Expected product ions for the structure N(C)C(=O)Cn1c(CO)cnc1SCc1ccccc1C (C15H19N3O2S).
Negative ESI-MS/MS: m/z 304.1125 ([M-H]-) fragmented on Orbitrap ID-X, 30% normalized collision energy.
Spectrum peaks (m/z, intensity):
	137.0423 [869]
	170.0386 [999]
	182.0382 [726]
	198.0332 [421]
	200.0488 [480]
